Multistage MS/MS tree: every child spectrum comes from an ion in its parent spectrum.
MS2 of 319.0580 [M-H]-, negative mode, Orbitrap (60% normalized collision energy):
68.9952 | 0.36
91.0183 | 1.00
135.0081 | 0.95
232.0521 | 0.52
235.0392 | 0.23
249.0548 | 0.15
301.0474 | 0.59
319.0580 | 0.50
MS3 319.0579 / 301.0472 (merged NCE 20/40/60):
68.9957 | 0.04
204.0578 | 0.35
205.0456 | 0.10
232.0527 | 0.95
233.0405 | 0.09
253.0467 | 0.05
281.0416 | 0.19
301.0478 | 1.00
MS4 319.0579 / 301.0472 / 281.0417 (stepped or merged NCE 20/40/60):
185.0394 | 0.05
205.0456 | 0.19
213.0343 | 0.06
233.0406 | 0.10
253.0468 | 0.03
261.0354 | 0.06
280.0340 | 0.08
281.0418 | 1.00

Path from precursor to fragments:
C17H10F3O3-, minus H2O gives C17H8F3O2-, minus FH gives C17H7F2O2-
1. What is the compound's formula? C17H11F3O3
2. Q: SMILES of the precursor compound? Cc1ccccc1-c1c(C(F)(F)F)oc2cc(O)ccc2c1=O
